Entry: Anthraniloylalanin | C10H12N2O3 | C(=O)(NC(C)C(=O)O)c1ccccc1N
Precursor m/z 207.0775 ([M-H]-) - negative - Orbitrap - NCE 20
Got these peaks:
ProductMz,norm. int.,ion
41.9983,21,CNO-
135.0564,46,C7H7N2O-
136.0403,167,
145.0407,519,C8H5N2O-
189.0666,1000,C10H9N2O2-
207.0771,74,C10H11N2O3-
